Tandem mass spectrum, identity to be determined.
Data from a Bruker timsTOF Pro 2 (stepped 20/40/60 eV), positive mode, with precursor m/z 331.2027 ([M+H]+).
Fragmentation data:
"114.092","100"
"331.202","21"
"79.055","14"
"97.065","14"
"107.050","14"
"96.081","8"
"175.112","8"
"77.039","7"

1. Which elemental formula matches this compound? C19H26N2O3
2. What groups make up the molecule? urea; benzene ring
3. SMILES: O=C(NCc1cccc(OC2CCCC2)c1)NC1CC2CCC1O2
